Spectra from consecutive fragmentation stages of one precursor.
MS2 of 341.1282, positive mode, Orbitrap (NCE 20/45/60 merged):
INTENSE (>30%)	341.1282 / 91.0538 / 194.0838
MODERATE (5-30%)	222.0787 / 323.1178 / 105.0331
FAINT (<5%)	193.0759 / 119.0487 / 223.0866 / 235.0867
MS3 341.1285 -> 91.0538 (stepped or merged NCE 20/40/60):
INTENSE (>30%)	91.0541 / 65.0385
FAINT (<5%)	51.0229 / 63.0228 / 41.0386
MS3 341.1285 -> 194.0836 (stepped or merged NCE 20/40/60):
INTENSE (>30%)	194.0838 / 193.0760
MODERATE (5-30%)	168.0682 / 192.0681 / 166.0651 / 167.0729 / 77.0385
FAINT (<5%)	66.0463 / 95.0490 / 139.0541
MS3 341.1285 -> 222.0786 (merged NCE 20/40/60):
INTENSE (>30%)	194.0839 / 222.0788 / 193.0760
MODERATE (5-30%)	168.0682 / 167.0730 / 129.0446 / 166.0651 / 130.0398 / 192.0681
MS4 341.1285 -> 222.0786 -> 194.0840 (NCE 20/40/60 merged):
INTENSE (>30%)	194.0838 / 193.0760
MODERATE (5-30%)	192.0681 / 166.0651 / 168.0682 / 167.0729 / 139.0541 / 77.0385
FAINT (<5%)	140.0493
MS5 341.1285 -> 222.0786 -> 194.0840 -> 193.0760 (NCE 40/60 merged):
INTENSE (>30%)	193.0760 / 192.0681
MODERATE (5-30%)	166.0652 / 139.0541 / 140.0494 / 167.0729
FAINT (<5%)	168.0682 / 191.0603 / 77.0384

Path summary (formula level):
C22H17N2O2+ -(C15H10N2O2)-> C7H7+
C22H17N2O2+ -(C9H7O2)-> C13H10N2+
C22H17N2O2+ -(C8H7O)-> C14H10N2O+ -(CO)-> C13H10N2+ -(H)-> C13H9N2+
Question: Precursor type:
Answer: [M+H]+
Question: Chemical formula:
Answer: C22H16N2O2
Question: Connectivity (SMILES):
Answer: O(CC(=O)c1ccccc1)c1cccc(-c2cnc3ccccc3n2)c1
